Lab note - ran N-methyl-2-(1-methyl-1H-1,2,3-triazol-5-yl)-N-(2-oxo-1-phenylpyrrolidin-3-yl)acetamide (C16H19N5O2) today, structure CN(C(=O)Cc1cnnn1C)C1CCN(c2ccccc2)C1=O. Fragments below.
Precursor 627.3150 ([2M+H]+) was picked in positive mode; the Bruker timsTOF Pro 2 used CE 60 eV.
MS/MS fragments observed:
ProductMz	rel. int.	assignment
96.0438	9	C5H6NO+
124.0521	21	C5H6N3O+
191.1171	24	C11H15N2O+
286.1547	100
